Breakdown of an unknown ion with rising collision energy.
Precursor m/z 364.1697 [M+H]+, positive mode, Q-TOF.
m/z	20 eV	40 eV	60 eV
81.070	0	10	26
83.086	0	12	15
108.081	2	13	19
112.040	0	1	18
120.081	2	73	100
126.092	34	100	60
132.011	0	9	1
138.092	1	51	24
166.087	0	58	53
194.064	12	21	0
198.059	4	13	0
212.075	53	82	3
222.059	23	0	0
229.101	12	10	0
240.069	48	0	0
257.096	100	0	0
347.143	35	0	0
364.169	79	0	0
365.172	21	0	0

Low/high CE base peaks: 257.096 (C11H17N2O3S+) / 120.081 (C8H10N+).
- Based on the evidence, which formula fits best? C18H25N3O3S
- Structure, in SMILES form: Cc1ccc(NC(=O)CSCC(=O)NC2CCCC(C(N)=O)C2)cc1
